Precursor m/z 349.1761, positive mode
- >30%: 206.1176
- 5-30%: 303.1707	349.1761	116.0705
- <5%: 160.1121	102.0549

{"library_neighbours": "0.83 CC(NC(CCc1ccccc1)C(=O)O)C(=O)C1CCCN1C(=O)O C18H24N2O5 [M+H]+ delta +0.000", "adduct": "[M+H]+", "neutral_mass": "348.1685", "formula": "C18H24N2O5", "fragments": "303.1707 C17H23N2O3+, 206.1176 C12H16NO2+, 116.0705 C5H10NO2+", "groups": "carboxylic acid, amide, secondary amine, benzene ring, pyrrolidine", "smiles": "C(C)(NC(CCc1ccccc1)C(=O)O)C(=O)N1CCCC1C(=O)O", "name": "Enalaprilat", "instrument": "Orbitrap ID-X", "collision_energy": "NCE 20"}
